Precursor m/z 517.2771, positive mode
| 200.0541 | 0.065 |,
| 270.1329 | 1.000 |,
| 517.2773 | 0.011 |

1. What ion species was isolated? [2M+Na]+
2. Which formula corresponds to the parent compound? C12H17N5O
3. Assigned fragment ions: 270.1329 C12H17N5NaO+; 200.0541 C7H7N5NaO+
4. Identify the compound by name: 7-methyl-N-(2-methylbutan-2-yl)-[1,2,4]triazolo[1,5-a]pyrimidine-2-carboxamide
5. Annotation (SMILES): CCC(C)(C)NC(=O)c1nc2nccc(C)n2n1
6. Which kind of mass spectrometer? Bruker timsTOF Pro 2
7. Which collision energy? stepped 20/40/60 eV
8. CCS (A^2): 237.1
